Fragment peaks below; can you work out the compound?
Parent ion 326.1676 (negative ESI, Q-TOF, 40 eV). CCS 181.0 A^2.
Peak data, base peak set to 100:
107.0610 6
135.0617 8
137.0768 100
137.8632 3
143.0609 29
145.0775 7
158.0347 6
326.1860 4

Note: [M-H]- assumed; M = 326.1676 + 1.0073 = 327.1749 Da.
formula_candidates=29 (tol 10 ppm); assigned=C19H22FN3O; error=+0.6 ppm; rdbe=10
Annotated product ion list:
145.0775 C9H9N2-, loss of C10H12FNO
143.0609 C9H7N2-, loss of C10H14FNO
137.0768 C9H10F-, loss of C10H11N3O
135.0617 C9H8F-, loss of C10H13N3O
107.0610 C6H7N2-, loss of C13H14FNO
Which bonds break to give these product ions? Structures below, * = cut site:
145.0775 *C1CCCc2nc(C)ncc21
137.0768 *C(C)(C)c1cccc(F)c1
135.0617 *C(C)(C)c1cccc(F)c1
107.0610 *Cc1nc(C)ncc1*
The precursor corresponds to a C19H22FN3O species with structure c1ccc(F)cc1C(C)(C)C(=O)NC1CCCc2nc(C)ncc21.
